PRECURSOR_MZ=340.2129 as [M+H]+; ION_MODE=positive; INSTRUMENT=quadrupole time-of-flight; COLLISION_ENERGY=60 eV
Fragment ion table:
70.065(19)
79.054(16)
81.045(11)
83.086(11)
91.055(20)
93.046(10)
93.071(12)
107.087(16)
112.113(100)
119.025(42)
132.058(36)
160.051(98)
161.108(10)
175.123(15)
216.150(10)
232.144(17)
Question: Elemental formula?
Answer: C19H25N5O
Question: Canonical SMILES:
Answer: Cc1nnc2ccc(C(=O)NC3C4CCCC3CN(C3CC3)C4)cn12
